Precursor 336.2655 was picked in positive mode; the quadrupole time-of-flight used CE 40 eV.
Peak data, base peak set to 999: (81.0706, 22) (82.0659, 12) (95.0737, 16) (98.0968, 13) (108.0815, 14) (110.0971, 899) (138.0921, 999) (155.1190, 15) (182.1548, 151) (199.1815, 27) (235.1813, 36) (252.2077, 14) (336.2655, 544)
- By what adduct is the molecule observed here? [M+H]+
- Molecular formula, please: C19H33N3O2
- Which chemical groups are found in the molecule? amide; tertiary amine; piperidine
- Annotated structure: CC(C)(C)C(=O)NC1CCCC1CNC(=O)C1CN2CCC1CC2
